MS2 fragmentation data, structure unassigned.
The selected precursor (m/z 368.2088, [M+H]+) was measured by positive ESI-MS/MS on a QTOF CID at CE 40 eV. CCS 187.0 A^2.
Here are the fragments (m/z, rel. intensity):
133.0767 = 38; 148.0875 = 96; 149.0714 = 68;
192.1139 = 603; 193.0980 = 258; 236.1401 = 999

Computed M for [M+H]+: 368.2088 - 1.0073 = 367.2015
Elemental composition C20H25N5O2 (+1.9 ppm, RDBE 11), picked from 35 formulas within 10 ppm.
Formulas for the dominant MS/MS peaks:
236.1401 C12H18N3O2+, loss of C8H8N2
193.0980 C10H13N2O2+, loss of C10H13N3
192.1139 C10H14N3O+, loss of C10H12N2O
149.0714 C8H9N2O+, loss of C12H17N3O
148.0875 C8H10N3+, loss of C12H16N2O2
133.0767 C8H9N2+, loss of C12H17N3O2
Possible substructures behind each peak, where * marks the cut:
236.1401 *CCNC(=O)c1nn(C)c2c1CC(C)OC2C
193.0980 *C(=O)c1nn(C)c2c1CC(C)OC2C
133.0767 *n1c(C)nc2ccccc21
Hence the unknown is Cc1nc2ccccc2n1CCNC(=O)c1nn(C)c2c1CC(C)OC2C, corresponding to C20H25N5O2.
Stereo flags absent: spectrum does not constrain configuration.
